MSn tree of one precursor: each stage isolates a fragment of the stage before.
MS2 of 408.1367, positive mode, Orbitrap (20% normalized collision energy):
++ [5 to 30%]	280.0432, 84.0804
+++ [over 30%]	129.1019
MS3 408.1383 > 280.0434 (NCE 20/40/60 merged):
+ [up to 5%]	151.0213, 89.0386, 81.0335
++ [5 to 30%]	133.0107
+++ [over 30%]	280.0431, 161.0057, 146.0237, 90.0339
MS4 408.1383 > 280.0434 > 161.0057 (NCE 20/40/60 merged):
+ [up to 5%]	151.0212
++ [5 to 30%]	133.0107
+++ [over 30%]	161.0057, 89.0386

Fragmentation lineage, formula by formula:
C22H22N3O3S+ -(C6H12N2O)-> C16H10NO2S+ -(C7H5NO)-> C9H5OS+
ADDUCT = [M+H]+
FORMULA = C22H21N3O3S
NAME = ANA-12
SMILES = O=C(Nc1ccccc1C(=O)NC1CCCCNC1=O)c1cc2ccccc2s1
